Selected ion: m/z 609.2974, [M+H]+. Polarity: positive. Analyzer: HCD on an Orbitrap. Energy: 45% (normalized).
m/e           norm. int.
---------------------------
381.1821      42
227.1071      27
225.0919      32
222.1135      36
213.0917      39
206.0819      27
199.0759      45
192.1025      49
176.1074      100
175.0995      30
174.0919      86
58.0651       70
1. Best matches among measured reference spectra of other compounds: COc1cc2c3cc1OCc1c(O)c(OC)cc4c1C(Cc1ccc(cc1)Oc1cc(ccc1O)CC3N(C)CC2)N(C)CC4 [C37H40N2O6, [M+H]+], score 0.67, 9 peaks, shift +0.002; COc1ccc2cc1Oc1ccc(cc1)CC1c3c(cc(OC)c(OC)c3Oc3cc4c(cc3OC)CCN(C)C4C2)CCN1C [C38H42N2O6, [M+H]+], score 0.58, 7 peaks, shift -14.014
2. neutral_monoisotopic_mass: 608.2886
3. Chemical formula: C37H40N2O6
4. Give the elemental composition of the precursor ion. C37H41N2O6+
5. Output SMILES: COc1cc2c3cc1Oc1c(OC)c(OC)cc4c1C(Cc1ccc(O)c(c1)Oc1ccc(cc1)CC3N(C)CC2)N(C)CC4
6. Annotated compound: Berbamine
